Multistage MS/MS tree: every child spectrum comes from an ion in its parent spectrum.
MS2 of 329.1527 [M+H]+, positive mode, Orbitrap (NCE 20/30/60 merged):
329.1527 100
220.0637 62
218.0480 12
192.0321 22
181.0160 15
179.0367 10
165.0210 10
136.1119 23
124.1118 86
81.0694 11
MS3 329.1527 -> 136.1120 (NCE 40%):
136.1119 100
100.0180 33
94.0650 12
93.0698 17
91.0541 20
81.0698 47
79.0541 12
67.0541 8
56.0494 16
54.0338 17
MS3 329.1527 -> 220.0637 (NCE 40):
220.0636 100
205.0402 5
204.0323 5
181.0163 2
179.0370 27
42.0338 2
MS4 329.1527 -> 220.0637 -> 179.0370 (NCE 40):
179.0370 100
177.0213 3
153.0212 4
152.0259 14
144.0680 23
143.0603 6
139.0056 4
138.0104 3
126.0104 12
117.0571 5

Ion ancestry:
C18H22ClN4+ -(C9H8ClN3)-> C9H14N+
C18H22ClN4+ -(C7H11N)-> C11H11ClN3+ -(C2H3N)-> C9H8ClN2+
Best-fit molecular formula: C18H21ClN4
Name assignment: 6-chloro-2-(3-{octahydrocyclopenta[c]pyrrol-2-yl}azetidin-1-yl)quinoxaline
Output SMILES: n1c(N2CC(N3CC4CCCC4C3)C2)cnc2cc(Cl)ccc12
